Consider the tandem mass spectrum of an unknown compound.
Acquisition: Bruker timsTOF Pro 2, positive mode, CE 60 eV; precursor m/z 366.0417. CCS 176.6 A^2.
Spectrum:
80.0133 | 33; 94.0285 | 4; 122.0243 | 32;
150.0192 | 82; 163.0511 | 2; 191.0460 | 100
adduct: [M+H]+
fragments: 191.0460 C9H7N2O3+
formula: C16H13Cl2N3O3
rdbe: 11
groups: amide, benzene ring, furan, pyrimidine, aryl chloride
smiles: Cc1oc2ncn(C)c(=O)c2c1C(=O)N(C)c1cc(Cl)cc(Cl)c1
